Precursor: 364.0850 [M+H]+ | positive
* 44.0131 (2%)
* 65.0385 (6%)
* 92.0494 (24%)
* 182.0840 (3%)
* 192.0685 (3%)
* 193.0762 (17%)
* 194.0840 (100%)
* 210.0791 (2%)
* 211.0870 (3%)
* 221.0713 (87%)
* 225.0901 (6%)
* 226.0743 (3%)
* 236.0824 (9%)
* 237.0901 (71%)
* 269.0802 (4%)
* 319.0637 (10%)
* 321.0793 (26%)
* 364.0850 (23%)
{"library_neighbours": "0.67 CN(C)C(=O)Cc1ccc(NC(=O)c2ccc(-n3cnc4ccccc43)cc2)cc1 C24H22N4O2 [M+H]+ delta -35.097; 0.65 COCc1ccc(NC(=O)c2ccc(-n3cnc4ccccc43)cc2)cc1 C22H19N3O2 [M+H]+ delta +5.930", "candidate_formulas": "C12H16Cl2FN7O (-0.1 ppm), C20H14ClN3O2 (+0.7 ppm), C15H19F2NO3S2 (+0.8 ppm), C15H15Cl2N7 (+3.1 ppm); 57 CHNOPSFCl formulas within 5 ppm", "formula": "C20H14ClN3O2", "fragments": "321.0793 C19H14ClN2O+, 319.0637 C19H12ClN2O+, 221.0713 C14H9N2O+, 194.0840 C13H10N2+, 193.0762 C13H9N2+", "neutral_losses": "CHNO (isocyanic acid) to 321.0793, CH3NO (formamide (or NH3 + CO)) to 319.0637", "rdbe": "15", "smiles": "NC(=O)c1ccc2nc(-c3ccc(Oc4ccc(Cl)cc4)cc3)[nH]c2c1", "instrument": "Orbitrap ID-X", "collision_energy": "60% (normalized)"}
